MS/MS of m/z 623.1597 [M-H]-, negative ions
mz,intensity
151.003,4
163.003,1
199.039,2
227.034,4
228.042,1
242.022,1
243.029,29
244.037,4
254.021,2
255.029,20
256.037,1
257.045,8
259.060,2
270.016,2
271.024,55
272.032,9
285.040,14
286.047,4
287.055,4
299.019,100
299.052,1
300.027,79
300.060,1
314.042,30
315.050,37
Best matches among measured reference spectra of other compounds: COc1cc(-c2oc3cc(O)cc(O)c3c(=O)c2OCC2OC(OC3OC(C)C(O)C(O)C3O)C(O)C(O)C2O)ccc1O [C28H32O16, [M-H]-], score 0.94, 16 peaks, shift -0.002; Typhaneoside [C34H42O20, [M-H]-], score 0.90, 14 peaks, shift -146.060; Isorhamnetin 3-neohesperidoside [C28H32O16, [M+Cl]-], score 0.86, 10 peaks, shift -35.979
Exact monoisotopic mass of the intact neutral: 624.1690
Which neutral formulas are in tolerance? C30H34F2O8S2 (+1.1 ppm), C28H30FN8O2PS2 (+2.4 ppm), C28H32O16 (-3.3 ppm); 529 CHNOPSFCl formulas within 5 ppm
From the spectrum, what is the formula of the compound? C28H32O16
If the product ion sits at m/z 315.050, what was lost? C12H20O9
What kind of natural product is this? Shikimates and Phenylpropanoids > Flavonoids > Flavonols
Which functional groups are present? phenol, alcohol, methoxy, glycoside, benzene ring
Structural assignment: COc1cc(-c2oc3cc(O)cc(O)c3c(=O)c2OC2OC(COC3OC(C)C(O)C(O)C3O)C(O)C(O)C2O)ccc1O
Source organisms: Calendula officinalis, Ginkgo biloba, Artemisia capillaris and 44 more
Which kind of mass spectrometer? Orbitrap ID-X
Collision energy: 60% (normalized)
